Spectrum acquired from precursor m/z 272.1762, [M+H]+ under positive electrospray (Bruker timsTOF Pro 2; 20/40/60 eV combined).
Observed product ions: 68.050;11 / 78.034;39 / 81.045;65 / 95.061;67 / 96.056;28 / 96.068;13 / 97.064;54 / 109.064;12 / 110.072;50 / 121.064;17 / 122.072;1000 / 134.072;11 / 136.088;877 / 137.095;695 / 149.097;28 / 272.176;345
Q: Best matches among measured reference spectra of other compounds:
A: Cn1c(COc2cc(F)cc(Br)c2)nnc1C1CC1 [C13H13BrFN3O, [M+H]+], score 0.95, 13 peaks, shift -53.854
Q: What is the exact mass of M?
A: 271.1685
Q: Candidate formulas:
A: C8H23ClFN7 (+0.6 ppm), C16H21N3O (+1.7 ppm), C15H26ClNO (-5.0 ppm), C9H18FN9 (+7.4 ppm); 8 CHNOPSFCl formulas within 10 ppm
Q: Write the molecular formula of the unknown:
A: C16H21N3O
Q: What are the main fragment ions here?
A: 137.095 C9H13O+; 136.088 C7H10N3+; 122.072 C6H8N3+; 110.072 C5H8N3+; 81.045 C4H5N2+
Q: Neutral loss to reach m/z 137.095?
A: C7H9N3
Q: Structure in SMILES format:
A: Cc1ccc(C)c(OCc2nnc(C)n2C2CC2)c1C
